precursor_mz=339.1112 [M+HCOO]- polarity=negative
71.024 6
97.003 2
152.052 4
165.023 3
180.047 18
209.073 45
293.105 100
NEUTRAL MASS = 294.1128
CANDIDATE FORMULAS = C13H15FN4O3 (+0.6 ppm), C10H19ClF4N2O (+2.7 ppm), C10H16F2N4O4 (-3.3 ppm); 34 CHNOPSFCl formulas within 10 ppm
FORMULA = C13H15FN4O3
FRAGMENTS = 293.105 C13H14FN4O3-, 209.073 C10H10FN2O2-, 180.047 C9H7FNO2-, 152.052 C8H7FNO-, 71.024 C2H3N2O-
RDBE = 8
NAME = 1-[(3-fluoro-5-methoxyphenyl)methyl]-3-[(3-methyl-1,2,4-oxadiazol-5-yl)methyl]urea
SMILES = N(Cc1cc(F)cc(OC)c1)C(=O)NCc1nc(C)no1
INSTRUMENT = Bruker timsTOF Pro 2
COLLISION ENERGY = 20/40/60 eV combined
CCS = 178.3
